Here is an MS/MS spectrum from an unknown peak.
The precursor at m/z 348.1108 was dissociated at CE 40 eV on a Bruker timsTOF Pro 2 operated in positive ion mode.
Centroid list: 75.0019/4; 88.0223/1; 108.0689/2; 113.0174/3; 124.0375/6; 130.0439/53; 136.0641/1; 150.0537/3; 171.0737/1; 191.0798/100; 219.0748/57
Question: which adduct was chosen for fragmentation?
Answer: [M+H]+
Question: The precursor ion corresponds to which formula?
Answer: C13H17F3N5OS+
Question: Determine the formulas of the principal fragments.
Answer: 219.0748 C9H10F3N2O+, 191.0798 C8H10F3N2+
Question: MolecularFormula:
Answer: C13H16F3N5OS
Question: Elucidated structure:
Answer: c1(C)nn(CC(F)(F)F)c(C)c1CC(=O)Nc1nnc(CC)s1
